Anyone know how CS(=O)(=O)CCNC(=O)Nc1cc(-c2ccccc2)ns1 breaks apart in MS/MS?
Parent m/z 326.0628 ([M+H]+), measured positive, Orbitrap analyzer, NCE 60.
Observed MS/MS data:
#m/z	norm. int.	annotation
56.0131	5	C2H2NO+
74.0059	27	C2H4NS+
78.9848	5	CH3O2S+
85.9695	5	C2NOS+
99.9852	26
106.0651	4
148.0217	5
150.0374	10
160.0216	13	C9H6NS+
175.0327	6	C9H7N2S+
177.0484	47	C9H9N2S+
203.0275	100	C10H7N2OS+
